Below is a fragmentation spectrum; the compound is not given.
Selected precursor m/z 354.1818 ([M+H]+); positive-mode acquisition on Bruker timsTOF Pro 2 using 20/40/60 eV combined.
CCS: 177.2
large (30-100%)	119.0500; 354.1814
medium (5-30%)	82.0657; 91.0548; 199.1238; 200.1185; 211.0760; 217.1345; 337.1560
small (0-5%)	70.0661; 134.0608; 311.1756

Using [M+H]+, the arithmetic 354.1818 - 1.0073 gives 353.1745 Da for M.
Candidates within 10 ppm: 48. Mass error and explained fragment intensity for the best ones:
C13H23N9OS -0.3 ppm, 100%
C20H23N3O3 +1.6 ppm, 100%
C15H24ClN7O +4.1 ppm, 100%
C13H20FN9O2 +6.0 ppm, 100%
Rather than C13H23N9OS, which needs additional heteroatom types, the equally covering C20H23N3O3 is selected (+1.6 ppm, RDBE 11).
Reading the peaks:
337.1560 C20H21N2O3+, loss of ammonia (H3N)
217.1345 C13H17N2O+, loss of C7H7NO2
211.0760 C14H11O2+, loss of C6H13N3O
199.1238 C13H15N2+, loss of C7H9NO3
119.0500 C8H7O+, loss of C12H17N3O2
91.0548 C7H7+, loss of C13H17N3O3; benzyl/tropylium
82.0657 C5H8N+, loss of C15H16N2O3
ID: NCC1CCCN1C(=O)c1cccc(COc2ccccc2C(N)=O)c1  FORMULA: C20H23N3O3
